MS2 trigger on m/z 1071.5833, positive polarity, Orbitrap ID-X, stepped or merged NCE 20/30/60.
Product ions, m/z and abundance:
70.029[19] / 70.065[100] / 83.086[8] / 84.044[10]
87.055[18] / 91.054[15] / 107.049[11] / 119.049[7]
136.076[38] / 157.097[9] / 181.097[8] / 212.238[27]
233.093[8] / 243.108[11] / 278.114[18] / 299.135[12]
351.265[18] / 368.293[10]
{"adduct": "[M+H]+", "formula": "C50H78N12O14", "smiles": "CC(C)CCCCCCCCCCC1CC(=O)NC(CC(N)=O)C(=O)NC(Cc2ccc(O)cc2)C(=O)NC(CC(N)=O)C(=O)NC(CCC(N)=O)C(=O)N2CCCC2C(=O)NC(CC(N)=O)C(=O)NC(CO)C(=O)N1", "name": "Iturin A6", "reported_from": "Bacillus amyloliquefaciens"}
